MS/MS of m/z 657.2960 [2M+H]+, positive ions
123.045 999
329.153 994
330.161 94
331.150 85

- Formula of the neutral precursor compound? C15H24N2O4S
- Main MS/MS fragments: 329.153 C15H25N2O4S+; 123.045 C7H7O2+
- Library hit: N-[1-(2-ethylfuran-3-carbonyl)piperidin-4-yl]propane-1-sulfonamide
- Compound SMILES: CCCS(=O)(=O)NC1CCN(C(=O)c2ccoc2CC)CC1
- Which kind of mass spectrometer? Bruker timsTOF Pro 2
- CE: 20/40/60 eV combined
- CCS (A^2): 242.3
